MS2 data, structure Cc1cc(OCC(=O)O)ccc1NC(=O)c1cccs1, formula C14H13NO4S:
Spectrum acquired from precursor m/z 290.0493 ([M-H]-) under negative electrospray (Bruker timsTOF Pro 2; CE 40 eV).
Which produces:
Peak m/z|Intensity
82.997|11
92.051|8
120.045|19
126.002|5
148.040|100
217.024|5
218.024|4
230.026|2
232.043|31
243.037|3
